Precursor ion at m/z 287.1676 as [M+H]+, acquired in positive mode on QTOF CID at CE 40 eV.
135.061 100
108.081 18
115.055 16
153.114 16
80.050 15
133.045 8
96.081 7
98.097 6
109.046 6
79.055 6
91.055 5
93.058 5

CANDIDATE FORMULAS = C13H20F2N4O (-0.7 ppm), C15H24ClFN2 (-3.1 ppm), C16H19FN4 (+3.3 ppm), C8H23FN6O2S (+5.6 ppm), C11H22N6OS (+9.6 ppm); 13 CHNOPSFCl formulas within 10 ppm
FORMULA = C16H19FN4
DIAGNOSTIC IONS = 109.046 = fluorobenzyl; 91.055 = benzyl/tropylium
SMILES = Fc1cccc2c1CCC2n1cc(C2CCCNC2)nn1
NAME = 3-{1-[(1S)-4-fluoro-2,3-dihydro-1H-inden-1-yl]-1H-1,2,3-triazol-4-yl}piperidine
